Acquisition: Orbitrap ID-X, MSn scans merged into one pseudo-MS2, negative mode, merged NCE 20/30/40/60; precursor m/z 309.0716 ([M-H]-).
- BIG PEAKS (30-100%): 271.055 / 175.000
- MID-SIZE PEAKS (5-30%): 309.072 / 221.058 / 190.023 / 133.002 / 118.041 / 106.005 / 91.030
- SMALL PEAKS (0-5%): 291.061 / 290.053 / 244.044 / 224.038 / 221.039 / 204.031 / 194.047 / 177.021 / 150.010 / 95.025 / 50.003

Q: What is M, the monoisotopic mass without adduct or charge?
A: 310.0790
Q: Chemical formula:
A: C12H9F3N6O
Q: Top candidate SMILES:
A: Cn1cc(NC(=O)c2ccc3nncn3c2)c(C(F)(F)F)n1
